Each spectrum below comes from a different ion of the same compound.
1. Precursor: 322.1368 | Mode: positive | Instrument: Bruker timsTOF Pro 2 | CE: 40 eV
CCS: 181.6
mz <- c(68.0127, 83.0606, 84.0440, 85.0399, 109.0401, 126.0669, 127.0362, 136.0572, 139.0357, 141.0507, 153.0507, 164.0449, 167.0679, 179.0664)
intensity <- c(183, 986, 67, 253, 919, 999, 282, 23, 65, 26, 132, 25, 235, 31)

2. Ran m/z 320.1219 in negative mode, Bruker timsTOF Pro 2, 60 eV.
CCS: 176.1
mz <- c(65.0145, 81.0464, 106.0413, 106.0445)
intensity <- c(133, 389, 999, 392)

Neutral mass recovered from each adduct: 321.1295 from 322.1368 as [M+H]+, 321.1292 from 320.1219 as [M-H]-.
Q: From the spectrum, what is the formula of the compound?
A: C16H17F2N3O2
Q: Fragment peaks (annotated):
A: from the [M-H]- precursor, 106.0413 C5H4N3-, 65.0145 C3HN2-
Q: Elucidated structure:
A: Cc1[nH]ncc1C(=O)NC1(c2ccc(F)cc2F)CCOCC1
